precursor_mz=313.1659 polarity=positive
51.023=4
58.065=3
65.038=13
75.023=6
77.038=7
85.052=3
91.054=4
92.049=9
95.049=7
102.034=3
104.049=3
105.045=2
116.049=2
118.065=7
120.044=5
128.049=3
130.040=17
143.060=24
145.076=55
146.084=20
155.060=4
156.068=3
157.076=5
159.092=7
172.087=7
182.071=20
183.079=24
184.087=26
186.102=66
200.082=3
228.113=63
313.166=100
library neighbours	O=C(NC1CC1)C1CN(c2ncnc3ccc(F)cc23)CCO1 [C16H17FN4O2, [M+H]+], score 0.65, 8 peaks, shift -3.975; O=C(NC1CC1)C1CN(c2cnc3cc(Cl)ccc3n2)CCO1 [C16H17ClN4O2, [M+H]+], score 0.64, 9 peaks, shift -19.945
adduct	[M+H]+
neutral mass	312.1586
formula	C17H20N4O2
fragments	228.113 C13H14N3O+, 186.102 C11H12N3+, 184.087 C11H10N3+, 145.076 C9H9N2+, 143.060 C9H7N2+
smiles	Cc1nc2ccccc2nc1N1CCOC(C(=O)NC2CC2)C1
instrument	Orbitrap ID-X, MSn scans merged into one pseudo-MS2
collision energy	NCE 20/40/45/60 merged
